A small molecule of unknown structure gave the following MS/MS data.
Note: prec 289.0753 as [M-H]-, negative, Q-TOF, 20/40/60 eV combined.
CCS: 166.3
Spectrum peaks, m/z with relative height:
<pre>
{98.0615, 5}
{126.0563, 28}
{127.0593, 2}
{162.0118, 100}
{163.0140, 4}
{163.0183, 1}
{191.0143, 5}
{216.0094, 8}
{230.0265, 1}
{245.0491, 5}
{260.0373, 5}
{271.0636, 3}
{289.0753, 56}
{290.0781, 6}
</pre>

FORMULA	C15H15ClN2O2
SMILES	O=C(NC1(C(C)O)CC1)c1ccnc2cc(Cl)ccc12
